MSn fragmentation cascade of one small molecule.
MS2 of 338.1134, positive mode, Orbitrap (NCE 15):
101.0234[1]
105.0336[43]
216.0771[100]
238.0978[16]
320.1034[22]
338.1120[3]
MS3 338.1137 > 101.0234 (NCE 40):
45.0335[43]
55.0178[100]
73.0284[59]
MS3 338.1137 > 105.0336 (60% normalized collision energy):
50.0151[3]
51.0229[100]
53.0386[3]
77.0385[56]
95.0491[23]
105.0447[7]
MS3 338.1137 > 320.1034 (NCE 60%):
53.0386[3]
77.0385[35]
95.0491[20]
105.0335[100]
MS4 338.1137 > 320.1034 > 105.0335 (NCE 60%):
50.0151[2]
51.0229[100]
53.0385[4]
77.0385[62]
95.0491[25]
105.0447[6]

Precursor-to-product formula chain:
C18H16N3O4+ -(C14H11N3O)-> C4H5O3+
C18H16N3O4+ -(C11H11N3O3)-> C7H5O+
C18H16N3O4+ -(H2O)-> C18H14N3O3+ -(C11H9N3O2)-> C7H5O+
{"adduct": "[M+H]+", "formula": "C18H15N3O4", "smiles": "c1cccc(C(=O)n2ncc3cc(NC(=O)CCC(=O)O)ccc32)c1"}
